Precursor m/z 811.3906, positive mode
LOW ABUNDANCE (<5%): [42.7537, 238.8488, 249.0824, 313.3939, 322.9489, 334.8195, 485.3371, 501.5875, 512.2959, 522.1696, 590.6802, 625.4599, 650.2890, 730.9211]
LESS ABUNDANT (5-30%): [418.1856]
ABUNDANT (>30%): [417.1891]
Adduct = [2M+Na]+
Neutral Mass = 394.2005
Formula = C22H26N4O3
Instrument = Bruker timsTOF Pro 2
Collision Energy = 20/40/60 eV combined
Ccs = 284.5
